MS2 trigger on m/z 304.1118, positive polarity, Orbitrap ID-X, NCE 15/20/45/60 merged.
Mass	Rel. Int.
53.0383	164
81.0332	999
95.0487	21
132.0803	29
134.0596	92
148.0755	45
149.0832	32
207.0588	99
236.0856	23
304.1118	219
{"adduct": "[M+H]+", "formula": "C15H17N3O2S", "fragments": "207.0588 C10H11N2OS+; 149.0832 C9H11NO+; 148.0755 C9H10NO+; 134.0596 C8H8NO+; 81.0332 C5H5O+; 53.0383 C4H5+", "smiles": "C(NC(=S)NN=C(C)c1ccc(OC)cc1)c1ccco1"}
